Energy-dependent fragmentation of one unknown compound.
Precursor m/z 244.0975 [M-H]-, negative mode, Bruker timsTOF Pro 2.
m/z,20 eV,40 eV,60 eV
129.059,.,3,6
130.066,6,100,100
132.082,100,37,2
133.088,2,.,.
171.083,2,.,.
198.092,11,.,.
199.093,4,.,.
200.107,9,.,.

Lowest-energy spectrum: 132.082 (C9H10N-) on top. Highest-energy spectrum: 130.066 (C9H8N-) on top.
fragments: 198.092 C13H12NO-; 132.082 C9H10N-; 130.066 C9H8N-
formula: C14H15NO3
smiles: Cc1ccc2c(c1)N(C(=O)C1(C(=O)O)CC1)CC2
name: 1-(6-methyl-2,3-dihydro-1H-indole-1-carbonyl)cyclopropane-1-carboxylic acid
